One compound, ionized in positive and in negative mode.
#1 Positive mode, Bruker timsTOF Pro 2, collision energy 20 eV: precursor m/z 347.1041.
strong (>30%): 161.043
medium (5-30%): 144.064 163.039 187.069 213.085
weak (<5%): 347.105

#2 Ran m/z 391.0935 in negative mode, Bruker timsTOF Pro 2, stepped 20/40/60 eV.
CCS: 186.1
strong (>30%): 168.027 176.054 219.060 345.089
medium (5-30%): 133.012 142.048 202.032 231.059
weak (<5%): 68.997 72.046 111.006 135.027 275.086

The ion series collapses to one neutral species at 346.0968 from 347.1041 as [M+H]+; 346.0953 from 391.0935 as [M+HCOO]-.
FORMULA: C15H17F3N2O2S
FRAGMENTS: from the [M+H]+ precursor, 213.085 C7H12F3N2O2+; 144.064 C4H9F3NO+
NAME: 1-[1-(1-benzothiophen-3-yl)ethyl]-3-(4,4,4-trifluoro-3-hydroxybutyl)urea
SMILES: CC(NC(=O)NCCC(O)C(F)(F)F)c1csc2ccccc12
